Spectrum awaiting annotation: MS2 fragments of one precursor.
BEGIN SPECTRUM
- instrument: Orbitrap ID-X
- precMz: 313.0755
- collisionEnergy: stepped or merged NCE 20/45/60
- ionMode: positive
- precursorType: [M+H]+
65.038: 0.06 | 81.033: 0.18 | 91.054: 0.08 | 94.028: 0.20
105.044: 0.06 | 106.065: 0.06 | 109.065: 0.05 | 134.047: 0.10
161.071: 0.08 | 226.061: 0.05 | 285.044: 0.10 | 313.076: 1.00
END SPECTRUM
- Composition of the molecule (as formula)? C15H12N4O2S
- Structure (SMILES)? s1c(-c2cccc(OCC)c2)nn2c(-c3ccco3)nnc12
